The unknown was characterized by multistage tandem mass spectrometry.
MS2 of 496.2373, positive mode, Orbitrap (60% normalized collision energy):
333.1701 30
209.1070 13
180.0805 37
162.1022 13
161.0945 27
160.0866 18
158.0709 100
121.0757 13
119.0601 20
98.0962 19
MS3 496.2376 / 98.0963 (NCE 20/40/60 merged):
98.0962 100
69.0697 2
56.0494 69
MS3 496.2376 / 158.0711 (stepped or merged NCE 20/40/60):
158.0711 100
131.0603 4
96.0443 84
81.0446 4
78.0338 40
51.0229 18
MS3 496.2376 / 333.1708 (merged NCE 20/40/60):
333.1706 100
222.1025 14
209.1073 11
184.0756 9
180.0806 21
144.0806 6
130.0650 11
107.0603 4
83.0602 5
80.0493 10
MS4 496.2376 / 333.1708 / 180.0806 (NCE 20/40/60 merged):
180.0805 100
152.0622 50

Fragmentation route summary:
C26H34N5O3S+, minus C20H22N4O3S gives C6H12N+
C26H34N5O3S+, minus C17H26N2O3S gives C9H8N3+
C26H34N5O3S+, minus C6H13NO2S gives C20H21N4O+
- How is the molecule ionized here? [M+H]+
- So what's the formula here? C26H33N5O3S
- Best-matching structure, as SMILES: CC1CCN(S(=O)(=O)c2ccc3c(ccn3CCC(=O)N3CCN(c4ccccn4)CC3)c2)CC1
- Exam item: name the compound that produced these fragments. 3-{5-[(4-METHYLPIPERIDIN-1-YL)SULFONYL]-1H-INDOL-1-YL}-1-[4-(PYRIDIN-2-YL)PIPERAZIN-1-YL]PROPAN-1-ONE
